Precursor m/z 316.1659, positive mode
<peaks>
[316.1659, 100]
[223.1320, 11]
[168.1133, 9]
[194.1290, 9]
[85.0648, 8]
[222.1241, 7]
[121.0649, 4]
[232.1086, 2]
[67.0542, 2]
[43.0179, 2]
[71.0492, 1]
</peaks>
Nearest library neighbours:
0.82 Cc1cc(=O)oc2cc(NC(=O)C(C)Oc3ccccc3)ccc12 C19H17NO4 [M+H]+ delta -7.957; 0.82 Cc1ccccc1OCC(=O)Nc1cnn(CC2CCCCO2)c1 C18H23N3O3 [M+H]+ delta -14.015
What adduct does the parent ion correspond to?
[M+H]+
Which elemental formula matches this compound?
C17H21N3O3
Deduced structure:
CC(Oc1ccccc1)C(=O)Nc1cnn(CC2CCCO2)c1
Instrument:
Orbitrap ID-X
CE:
NCE 20%
